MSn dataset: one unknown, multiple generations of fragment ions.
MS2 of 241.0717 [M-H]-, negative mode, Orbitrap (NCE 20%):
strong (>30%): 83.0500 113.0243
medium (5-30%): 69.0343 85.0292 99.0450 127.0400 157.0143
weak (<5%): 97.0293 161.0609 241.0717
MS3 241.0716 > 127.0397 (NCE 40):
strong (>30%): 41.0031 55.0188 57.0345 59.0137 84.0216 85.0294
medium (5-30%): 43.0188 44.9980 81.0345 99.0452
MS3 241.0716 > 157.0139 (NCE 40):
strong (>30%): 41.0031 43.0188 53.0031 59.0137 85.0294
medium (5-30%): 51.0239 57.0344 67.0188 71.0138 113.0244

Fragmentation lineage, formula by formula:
C11H13O6- -(C5H6O3)-> C6H7O3-
C11H13O6- -(C5H8O)-> C6H5O5-
Empirical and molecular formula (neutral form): C11H14O6
SMILES: CC=CC1OC2=C(C(=O)OC2(C)O)C(O)C1O
Identified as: Massarilactone D
